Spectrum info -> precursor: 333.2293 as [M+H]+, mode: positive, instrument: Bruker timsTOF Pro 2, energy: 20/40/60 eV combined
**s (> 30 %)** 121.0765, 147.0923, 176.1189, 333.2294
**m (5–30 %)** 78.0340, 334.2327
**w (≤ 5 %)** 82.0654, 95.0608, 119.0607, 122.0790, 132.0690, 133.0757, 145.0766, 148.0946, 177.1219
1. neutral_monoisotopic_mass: 332.2212
2. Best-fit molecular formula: C18H28N4O2
3. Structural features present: amide, tertiary amine, pyridine, piperazine
4. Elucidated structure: CC1(NC(=O)CCN2CCN(c3ccccn3)CC2)CCOCC1
